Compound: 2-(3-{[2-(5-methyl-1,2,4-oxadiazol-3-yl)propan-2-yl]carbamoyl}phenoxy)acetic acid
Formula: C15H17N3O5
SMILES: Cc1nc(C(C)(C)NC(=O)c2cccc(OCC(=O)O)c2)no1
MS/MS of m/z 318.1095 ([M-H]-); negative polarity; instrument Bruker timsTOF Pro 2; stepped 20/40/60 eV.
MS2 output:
S 30-100%	83.0256 [C3H3N2O-] / 176.0722 [C10H10NO2-] / 260.1044 [C13H14N3O3-]
M 5-30%	93.0351 [C6H5O-] / 135.0451 [C8H7O2-] / 318.1103 [C15H16N3O5-]
W 0-5%	92.0269 / 218.0926 [C11H12N3O2-]
Collision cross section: 172.5
